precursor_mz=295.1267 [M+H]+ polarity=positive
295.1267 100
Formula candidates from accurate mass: C18H18N2S (+1.2 ppm), C17H20ClFO (+2.6 ppm), C10H22N4O2S2 (+3.4 ppm), C9H19ClN6O3 (-4.4 ppm); 17 CHNOPSFCl formulas within 5 ppm
What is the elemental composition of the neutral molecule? C18H18N2S
Instrument: Orbitrap ID-X
Energy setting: NCE 20%
